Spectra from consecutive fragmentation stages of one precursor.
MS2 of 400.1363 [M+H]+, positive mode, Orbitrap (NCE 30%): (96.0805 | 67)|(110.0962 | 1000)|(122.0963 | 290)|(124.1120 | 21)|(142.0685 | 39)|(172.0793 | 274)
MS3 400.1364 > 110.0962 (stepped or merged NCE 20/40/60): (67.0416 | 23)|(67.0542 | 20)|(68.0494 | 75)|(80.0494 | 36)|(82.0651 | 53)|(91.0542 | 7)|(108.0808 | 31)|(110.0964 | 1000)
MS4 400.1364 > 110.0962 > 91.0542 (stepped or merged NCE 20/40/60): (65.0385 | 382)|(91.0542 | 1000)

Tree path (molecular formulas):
C17H26N3O4S2+ -(C10H14N2O4S2)-> C7H12N+ -(H5N)-> C7H7+
{"formula": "C17H25N3O4S2", "smiles": "CCNS(=O)(=O)c1ccc(C(=O)N=S2(=O)CCCC3(CCCN3)C2)cc1"}
